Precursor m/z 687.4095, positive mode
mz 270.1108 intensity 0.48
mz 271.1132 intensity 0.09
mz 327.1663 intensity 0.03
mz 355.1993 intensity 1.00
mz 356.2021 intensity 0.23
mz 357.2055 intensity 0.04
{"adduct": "[2M+Na]+", "formula": "C19H28N2O3", "smiles": "Cc1ccc(CNC(=O)N(C)C2CCC2)c(OCC2CCCO2)c1", "instrument": "Bruker timsTOF Pro 2", "collision_energy": "60 eV", "ccs": "257.0"}
